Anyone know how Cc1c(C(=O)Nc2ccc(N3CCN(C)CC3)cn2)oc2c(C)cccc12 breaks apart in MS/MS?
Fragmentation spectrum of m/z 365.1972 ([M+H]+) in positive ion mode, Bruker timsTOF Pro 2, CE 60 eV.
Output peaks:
173.0606 Th, 999 (C11H9O2+)
117.0704 Th, 437 (C9H9+)
115.0549 Th, 424 (C9H7+)
91.0547 Th, 200
148.0874 Th, 174 (C8H10N3+)
133.0714 Th, 172
119.0607 Th, 169 (C7H7N2+)
135.0921 Th, 136 (C8H11N2+)
97.0767 Th, 111 (C5H9N2+)
119.0858 Th, 99 (C9H11+)
145.0673 Th, 87
121.0765 Th, 85 (C7H9N2+)
